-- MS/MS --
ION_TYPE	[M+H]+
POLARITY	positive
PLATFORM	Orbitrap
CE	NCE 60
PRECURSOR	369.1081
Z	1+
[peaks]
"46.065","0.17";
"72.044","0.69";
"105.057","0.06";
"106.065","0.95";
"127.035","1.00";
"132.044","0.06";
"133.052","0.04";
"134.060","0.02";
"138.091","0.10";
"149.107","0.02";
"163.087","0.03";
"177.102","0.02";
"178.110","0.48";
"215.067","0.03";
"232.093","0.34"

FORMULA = C17H18F2N2O3S
FRAGMENTS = 178.110 C10H14N2O+, 133.052 C8H7NO+, 132.044 C8H6NO+, 127.035 C7H5F2+, 106.065 C7H8N+, 105.057 C7H7N+, 72.044 C3H6NO+, 46.065 C2H8N+
SMILES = CN(C)C(=O)Cc1ccc(NS(=O)(=O)Cc2cc(F)cc(F)c2)cc1
